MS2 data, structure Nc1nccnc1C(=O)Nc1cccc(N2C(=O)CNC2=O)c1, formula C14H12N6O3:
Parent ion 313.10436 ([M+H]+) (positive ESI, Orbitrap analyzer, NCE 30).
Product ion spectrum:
data = {112.05006: 100, 140.04500: 98, 94.03956: (26, "C4H4N3+"), 295.09398: (20, "C14H11N6O2+"), 67.02872: 3, 122.03451: (3, "C5H4N3O+")}
